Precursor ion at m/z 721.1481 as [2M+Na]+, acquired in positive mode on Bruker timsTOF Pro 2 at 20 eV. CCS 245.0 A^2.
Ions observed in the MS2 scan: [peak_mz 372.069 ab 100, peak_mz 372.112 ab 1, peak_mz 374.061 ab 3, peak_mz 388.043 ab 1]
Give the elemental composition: C17H16FNO4S.
